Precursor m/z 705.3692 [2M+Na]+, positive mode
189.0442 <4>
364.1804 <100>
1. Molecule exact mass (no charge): 341.1903
2. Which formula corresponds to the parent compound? C20H24FN3O
3. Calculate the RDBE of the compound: 10
4. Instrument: Bruker timsTOF Pro 2
5. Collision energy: 60 eV
6. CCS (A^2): 255.1
